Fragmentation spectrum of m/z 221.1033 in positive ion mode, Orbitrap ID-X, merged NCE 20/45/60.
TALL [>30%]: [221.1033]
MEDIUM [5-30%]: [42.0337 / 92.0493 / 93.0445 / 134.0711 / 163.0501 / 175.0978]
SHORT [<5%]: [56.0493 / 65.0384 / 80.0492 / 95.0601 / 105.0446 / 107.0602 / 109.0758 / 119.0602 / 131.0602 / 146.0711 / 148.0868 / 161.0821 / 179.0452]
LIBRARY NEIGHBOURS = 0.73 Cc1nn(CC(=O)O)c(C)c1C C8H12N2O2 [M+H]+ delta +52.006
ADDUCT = [M+H]+
CANDIDATE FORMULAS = C10H12N4O2 (0.0 ppm), C10H20OS2 (+2.1 ppm), C5H13ClN8 (+3.9 ppm)
FORMULA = C10H12N4O2
FRAGMENTS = 175.0978 C9H11N4+, 161.0821 C8H9N4+, 146.0711 C8H8N3+, 93.0445 C5H5N2+, 80.0492 C5H6N+
GROUPS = carboxylic acid; pyrazole
SMILES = Cc1nn(C)cc1-c1ccn(CC(=O)O)n1
